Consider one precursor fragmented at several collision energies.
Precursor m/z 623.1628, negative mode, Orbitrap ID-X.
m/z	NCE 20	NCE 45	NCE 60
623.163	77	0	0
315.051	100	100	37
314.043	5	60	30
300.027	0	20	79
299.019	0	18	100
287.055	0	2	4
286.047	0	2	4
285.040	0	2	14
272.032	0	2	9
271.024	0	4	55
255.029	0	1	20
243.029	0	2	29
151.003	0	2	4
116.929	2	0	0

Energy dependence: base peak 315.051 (C16H11O7-) at low CE -> 299.019 (C15H7O7-) at high CE.
1. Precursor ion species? [M-H]-
2. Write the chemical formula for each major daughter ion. 315.051 C16H11O7-; 314.043 C16H10O7-; 300.027 C15H8O7-; 299.019 C15H7O7-; 285.040 C15H9O6-; 271.024 C14H7O6-; 255.029 C14H7O5-
3. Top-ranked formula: C28H32O16
4. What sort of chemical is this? Phenylpropanoids and polyketides > Flavonoids > Flavonoid glycosides
5. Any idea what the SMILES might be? c1(O)cc(O)cc2oc(-c3ccc(O)c(OC)c3)c(OC3OC(COC4OC(C)C(O)C(O)C4O)C(O)C(O)C3O)c(=O)c12
